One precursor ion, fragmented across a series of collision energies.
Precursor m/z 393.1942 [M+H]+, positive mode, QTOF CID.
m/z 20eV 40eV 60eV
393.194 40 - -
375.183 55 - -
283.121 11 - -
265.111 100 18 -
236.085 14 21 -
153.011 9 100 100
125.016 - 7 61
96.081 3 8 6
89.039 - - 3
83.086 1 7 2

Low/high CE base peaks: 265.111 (C14H18ClN2O+) / 153.011 (C8H6ClO+).
FORMULA: C21H29ClN2O3
SMILES: Cc1c(Cl)cccc1C(=O)NCC1(O)CCN(C(=O)C2CC(C)(C)C2)CC1
